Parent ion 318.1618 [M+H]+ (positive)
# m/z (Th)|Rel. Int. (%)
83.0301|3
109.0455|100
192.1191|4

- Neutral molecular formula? C17H20FN3O2
- Tentative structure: Cc1ocnc1C(=O)NC1CCN(Cc2ccc(F)cc2)CC1
- Which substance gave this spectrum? N-{1-[(4-fluorophenyl)methyl]piperidin-4-yl}-5-methyl-1,3-oxazole-4-carboxamide
- MS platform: Bruker timsTOF Pro 2
- Energy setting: 40 eV
- Collision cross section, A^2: 172.1
